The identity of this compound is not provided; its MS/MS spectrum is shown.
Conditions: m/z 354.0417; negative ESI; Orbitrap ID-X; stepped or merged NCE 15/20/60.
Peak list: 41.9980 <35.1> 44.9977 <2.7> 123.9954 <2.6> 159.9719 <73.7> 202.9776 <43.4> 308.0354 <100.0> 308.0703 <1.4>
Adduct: [M+HCOO]-
Formula: C14H13Cl2N3O
Smiles: O=C(NCCc1ccncc1)Nc1ccc(Cl)c(Cl)c1
